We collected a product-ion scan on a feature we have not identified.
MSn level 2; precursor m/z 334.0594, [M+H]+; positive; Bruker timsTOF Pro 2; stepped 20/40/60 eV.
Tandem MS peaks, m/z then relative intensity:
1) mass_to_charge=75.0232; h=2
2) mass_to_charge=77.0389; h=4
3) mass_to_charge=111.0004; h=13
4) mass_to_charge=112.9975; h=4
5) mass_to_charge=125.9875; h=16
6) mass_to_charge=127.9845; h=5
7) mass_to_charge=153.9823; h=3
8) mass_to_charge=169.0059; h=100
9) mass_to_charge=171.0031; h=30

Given [M+H]+, one obtains M = 334.0594 - 1.0073 = 333.0521 Da.
Taking C15H12ClN3O4 from the 84 candidates at 10 ppm (+1.5 ppm error, RDBE 11).
What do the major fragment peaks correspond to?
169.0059 C8H6ClO2+, loss of C7H7N3O2
111.0004 C6H4Cl+, loss of C9H9N3O4
77.0389 C6H5+, loss of C9H8ClN3O4; phenyl
Structural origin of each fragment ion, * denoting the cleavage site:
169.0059 *C(=O)c1ccc(Cl)cc1OC
111.0004 *c1ccc(Cl)cc1*
The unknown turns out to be 4-chloro-N-{[5-(furan-2-yl)-1,2,4-oxadiazol-3-yl]methyl}-2-methoxybenzamide; its formula is C15H12ClN3O4 and its SMILES is COc1cc(Cl)ccc1C(=O)NCc1noc(-c2ccco2)n1.
